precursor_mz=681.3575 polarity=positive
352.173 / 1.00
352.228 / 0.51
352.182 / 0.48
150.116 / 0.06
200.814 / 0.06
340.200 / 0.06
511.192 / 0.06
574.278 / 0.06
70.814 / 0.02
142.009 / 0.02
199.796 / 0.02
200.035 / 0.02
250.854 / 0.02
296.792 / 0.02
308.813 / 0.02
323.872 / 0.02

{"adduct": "[2M+Na]+", "neutral_mass": "329.1852", "formula": "C17H23N5O2", "precursor_ion": "C34H46N10NaO4+", "smiles": "C1(c2nc(N(C)C)n[nH]2)CCN(C(=O)COc2ccccc2)CC1", "instrument": "Bruker timsTOF Pro 2", "collision_energy": "20 eV", "ccs": "256.8"}
